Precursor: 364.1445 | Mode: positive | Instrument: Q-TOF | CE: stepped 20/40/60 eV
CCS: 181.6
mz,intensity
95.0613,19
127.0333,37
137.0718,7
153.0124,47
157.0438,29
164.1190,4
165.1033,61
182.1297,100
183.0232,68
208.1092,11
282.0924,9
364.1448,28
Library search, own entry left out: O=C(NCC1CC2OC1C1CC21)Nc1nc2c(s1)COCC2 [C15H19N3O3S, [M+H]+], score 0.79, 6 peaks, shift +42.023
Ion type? [M+H]+
What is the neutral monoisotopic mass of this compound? 363.1365
MolecularFormula: C16H21N5O3S
Formula, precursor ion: C16H22N5O3S+
Tentative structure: Cn1cc(C2OCCCC2NC(=O)Nc2nc3c(s2)COCC3)cn1
